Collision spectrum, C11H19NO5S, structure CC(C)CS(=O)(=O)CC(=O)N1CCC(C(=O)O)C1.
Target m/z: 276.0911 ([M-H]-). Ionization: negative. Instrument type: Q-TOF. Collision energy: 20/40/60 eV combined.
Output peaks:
peak_mz: [78.9851, 103.9567, 114.0555, 135.0482, 161.0277, 276.0906]
h: [6, 12, 52, 4, 100, 12]
